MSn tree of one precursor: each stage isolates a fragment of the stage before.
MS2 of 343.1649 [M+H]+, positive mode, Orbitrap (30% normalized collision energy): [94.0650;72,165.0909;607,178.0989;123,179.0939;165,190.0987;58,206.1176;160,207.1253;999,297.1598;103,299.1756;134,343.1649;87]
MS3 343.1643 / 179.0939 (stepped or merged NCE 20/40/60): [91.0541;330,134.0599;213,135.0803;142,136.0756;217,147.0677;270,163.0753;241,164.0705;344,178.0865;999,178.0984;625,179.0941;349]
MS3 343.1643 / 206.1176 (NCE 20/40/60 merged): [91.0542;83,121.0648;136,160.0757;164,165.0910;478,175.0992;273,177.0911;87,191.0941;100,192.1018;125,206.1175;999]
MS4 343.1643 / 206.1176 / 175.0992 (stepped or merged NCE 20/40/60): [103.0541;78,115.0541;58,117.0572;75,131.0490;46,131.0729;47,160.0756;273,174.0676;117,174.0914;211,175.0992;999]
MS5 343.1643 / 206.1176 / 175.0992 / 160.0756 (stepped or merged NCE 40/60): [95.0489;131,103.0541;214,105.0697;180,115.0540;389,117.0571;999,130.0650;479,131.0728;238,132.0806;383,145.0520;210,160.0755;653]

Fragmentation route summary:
C19H23N2O4+, minus C9H10NO2 gives C10H13NO2+
C19H23N2O4+, minus C7H7NO2 gives C12H16NO2+, minus CH3O gives C11H13NO+, minus CH3 gives C10H10NO+
formula: C19H22N2O4
smiles: COc1cc2c(cc1OC)CCN(C(C(=O)O)c1cccnc1)CC2
